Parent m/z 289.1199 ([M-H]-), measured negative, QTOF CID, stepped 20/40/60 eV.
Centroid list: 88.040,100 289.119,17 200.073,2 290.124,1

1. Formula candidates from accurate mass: C15H18N2O4 (+1.8 ppm), C8H15F5N6 (-2.3 ppm), C18H17F3 (-3.6 ppm), C14H23ClO4 (-4.5 ppm), C13H15FN6O (-6.8 ppm); 28 CHNOPSFCl formulas within 10 ppm
2. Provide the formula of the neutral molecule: C15H18N2O4
3. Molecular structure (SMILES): CC(NC(=O)Cc1ccc(N2CCCC2=O)cc1)C(=O)O
